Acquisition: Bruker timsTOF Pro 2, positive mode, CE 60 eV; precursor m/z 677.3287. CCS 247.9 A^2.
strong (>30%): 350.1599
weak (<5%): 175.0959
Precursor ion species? [2M+Na]+. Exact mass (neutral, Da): 327.1695. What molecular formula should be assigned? C17H21N5O2. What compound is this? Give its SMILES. C1CCCN(C(=O)CNC(=O)c2ccccc2C)C1c1nc[nH]n1.
